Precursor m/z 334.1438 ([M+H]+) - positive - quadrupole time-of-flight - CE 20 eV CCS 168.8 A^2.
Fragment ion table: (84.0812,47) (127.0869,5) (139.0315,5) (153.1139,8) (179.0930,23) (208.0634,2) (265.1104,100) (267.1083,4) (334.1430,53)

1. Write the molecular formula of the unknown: C16H20ClN5O
2. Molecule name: N-[(5-chloro-2-methylphenyl)methyl]-3-(1H-1,2,4-triazol-1-yl)piperidine-1-carboxamide
3. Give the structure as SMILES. Cc1ccc(Cl)cc1CNC(=O)N1CCCC(n2cncn2)C1
